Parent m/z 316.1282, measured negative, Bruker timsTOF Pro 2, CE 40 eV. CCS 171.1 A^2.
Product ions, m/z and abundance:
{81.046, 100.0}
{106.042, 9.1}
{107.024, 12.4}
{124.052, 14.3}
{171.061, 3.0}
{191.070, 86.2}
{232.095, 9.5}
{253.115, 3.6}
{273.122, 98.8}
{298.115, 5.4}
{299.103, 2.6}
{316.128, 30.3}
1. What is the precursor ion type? [M-H]-
2. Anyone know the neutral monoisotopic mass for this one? 317.1351
3. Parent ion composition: C14H17F3N3O2-
4. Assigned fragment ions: 273.122 C13H16F3N2O-, 191.070 C9H10F3O-, 81.046 C4H5N2-
5. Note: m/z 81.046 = C4H5N2-
6. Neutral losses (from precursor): CHNO (isocyanic acid) to 273.122
7. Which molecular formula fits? C14H18F3N3O2
8. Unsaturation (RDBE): 6
9. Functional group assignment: amide; trifluoromethyl
10. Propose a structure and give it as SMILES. C1(C(F)(F)F)CCC(CC(=O)Nc2c[nH]c(C(N)=O)c2)CC1
